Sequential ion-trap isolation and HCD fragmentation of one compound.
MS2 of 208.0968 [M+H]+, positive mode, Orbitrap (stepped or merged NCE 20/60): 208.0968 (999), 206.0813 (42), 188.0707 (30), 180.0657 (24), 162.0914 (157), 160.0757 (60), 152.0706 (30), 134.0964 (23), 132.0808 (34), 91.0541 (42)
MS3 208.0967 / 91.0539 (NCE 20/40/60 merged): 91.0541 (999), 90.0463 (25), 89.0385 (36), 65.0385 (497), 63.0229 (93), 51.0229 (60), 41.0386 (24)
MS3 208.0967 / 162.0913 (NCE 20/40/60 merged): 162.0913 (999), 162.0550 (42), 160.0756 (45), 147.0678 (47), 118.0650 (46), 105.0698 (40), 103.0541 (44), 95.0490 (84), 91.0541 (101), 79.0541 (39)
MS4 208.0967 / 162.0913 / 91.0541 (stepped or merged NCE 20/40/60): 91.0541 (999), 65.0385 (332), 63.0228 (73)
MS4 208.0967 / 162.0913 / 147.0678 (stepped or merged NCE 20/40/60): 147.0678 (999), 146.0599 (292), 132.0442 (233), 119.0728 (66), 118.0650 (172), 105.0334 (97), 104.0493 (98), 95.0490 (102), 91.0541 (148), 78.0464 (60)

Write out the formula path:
C11H14NO3+, minus CH2O2 gives C10H12NO+, minus CH3 gives C9H9NO+
Candidate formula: C11H13NO3. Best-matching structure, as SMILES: Cn1cc(C(=O)O)c2c(c1=O)CCCC2. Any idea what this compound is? 2-methyl-1-oxo-1,2,5,6,7,8-hexahydroisoquinoline-4-carboxylic acid.
